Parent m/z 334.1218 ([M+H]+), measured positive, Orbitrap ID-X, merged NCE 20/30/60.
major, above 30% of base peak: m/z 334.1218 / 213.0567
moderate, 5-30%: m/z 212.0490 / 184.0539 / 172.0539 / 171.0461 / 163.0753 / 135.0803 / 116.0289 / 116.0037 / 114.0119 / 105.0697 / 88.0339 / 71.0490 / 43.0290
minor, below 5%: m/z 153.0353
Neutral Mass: 333.1147
Precursor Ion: C16H20N3O3S+
Fragments: 184.0539 C7H10N3OS+; 172.0539 C6H10N3OS+; 71.0490 C4H7O+
Formula: C16H19N3O3S
Rdbe: 9
Groups: amide; benzene ring
Smiles: Cc1cccc(C)c1OCC(=O)Nc1nnc(C2CCCO2)s1
Name: 2-(2,6-dimethylphenoxy)-N-(5-tetrahydro-2-furanyl-1,3,4-thiadiazol-2-yl)acetamide
